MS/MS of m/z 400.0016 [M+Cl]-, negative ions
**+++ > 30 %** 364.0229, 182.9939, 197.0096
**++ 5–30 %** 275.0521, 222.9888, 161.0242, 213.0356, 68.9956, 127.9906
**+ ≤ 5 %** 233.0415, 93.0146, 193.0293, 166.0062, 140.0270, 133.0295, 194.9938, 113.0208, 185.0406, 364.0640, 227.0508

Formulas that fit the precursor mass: C13H17FNO4PS2 (+0.4 ppm), C9H14F2NO10P (-0.4 ppm), C14H12Cl2F3N3O (+3.4 ppm), C13H12ClF3N3O2P (+3.9 ppm), C11H10ClF2N5O5 (-4.5 ppm); 70 CHNOPSFCl formulas within 5 ppm. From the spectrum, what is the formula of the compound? C14H12Cl2F3N3O. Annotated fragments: 364.0229 C14H11Cl2F3N3O-; 222.9888 C7H3ClF3N2O-; 197.0096 C6H5ClF3N2-; 182.9939 C5H3ClF3N2-; 68.9956 CF3-. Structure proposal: Cc1cccc(NC(=O)Cn2nc(C(F)(F)F)c(Cl)c2C)c1Cl. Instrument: Orbitrap ID-X, MSn scans merged into one pseudo-MS2. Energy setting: merged NCE 15/20/40/60.
